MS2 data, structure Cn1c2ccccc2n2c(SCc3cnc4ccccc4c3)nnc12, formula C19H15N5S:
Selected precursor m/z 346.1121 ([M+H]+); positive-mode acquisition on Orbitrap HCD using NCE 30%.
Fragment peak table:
- 142.065 (1000) [C10H8N+]
- 143.073 (75) [C10H9N+]
- 173.082 (273) [C9H9N4+]
- 174.037 (196) [C10H8NS+]
- 204.046 (34) [C9H8N4S+]
